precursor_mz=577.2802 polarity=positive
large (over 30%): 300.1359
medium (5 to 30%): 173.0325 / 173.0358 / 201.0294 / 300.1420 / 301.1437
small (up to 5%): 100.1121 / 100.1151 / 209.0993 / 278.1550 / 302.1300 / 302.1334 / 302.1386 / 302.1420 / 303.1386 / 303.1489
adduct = [2M+Na]+
formula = C11H23N3O3S
fragments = 173.0358 C4H10N2NaO2S+
rdbe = 2
groups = amide, sulfonamide, piperidine
smiles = CC1CCCCN1S(=O)(=O)NCC(=O)NCCC
name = 2-{[(2-methylpiperidin-1-yl)sulfonyl]amino}-N-propylacetamide
instrument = Bruker timsTOF Pro 2
collision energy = 20/40/60 eV combined
ccs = 237.2
